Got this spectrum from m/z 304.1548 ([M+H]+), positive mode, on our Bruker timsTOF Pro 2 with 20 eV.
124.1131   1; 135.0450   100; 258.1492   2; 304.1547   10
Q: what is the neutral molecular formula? C17H21NO4. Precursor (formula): C17H22NO4+. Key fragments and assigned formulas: 135.0450 C8H7O2+. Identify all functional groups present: carboxylic acid, amide, methoxy, benzene ring, pyrrolidine. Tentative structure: COc1ccccc1C(=O)N1C(C(=O)O)CC2CCCCC21. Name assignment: 1-(2-methoxybenzoyl)-octahydro-1H-indole-2-carboxylic acid.
